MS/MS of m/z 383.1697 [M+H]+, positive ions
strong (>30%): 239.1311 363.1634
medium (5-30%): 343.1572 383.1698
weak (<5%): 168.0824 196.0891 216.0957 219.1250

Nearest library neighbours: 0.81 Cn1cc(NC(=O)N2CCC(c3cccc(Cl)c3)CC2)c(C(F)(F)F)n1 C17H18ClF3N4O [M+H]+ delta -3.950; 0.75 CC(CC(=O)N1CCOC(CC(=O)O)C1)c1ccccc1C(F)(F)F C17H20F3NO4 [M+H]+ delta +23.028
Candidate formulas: C9H23F4N8O2P (+1.7 ppm), C18H21F3N4O2 (+2.0 ppm), C16H26F3N2O3P (-2.3 ppm), C17H26ClF3N2O2 (-2.8 ppm); 96 CHNOPSFCl formulas within 10 ppm
Formula: C18H21F3N4O2
Molecular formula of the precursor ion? C18H22F3N4O2+
Unsaturation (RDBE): 9
Which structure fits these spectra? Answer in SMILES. CC(C)Cn1cc(NC(=O)N2CCOc3cc(F)ccc3C2)c(C(F)F)n1
Instrument: Bruker timsTOF Pro 2
Collision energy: 20 eV
CCS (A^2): 186.5
